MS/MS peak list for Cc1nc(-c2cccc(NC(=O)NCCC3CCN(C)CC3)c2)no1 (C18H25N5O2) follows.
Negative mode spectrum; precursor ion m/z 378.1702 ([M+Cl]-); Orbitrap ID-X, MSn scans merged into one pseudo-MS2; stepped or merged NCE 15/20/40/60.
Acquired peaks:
mz,intensity,formula
160.051,357,C8H6N3O-
205.061,116,
332.168,999,
335.115,879,
378.168,306,
